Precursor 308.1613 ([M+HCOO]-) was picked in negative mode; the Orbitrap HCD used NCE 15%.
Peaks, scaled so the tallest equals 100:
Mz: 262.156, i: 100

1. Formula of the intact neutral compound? C14H21N3O2
2. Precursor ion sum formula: C15H22N3O4-
3. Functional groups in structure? amide, pyrimidine
4. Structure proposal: CC(C)(C)c1ncc(NC(=O)C2CCOCC2)cn1
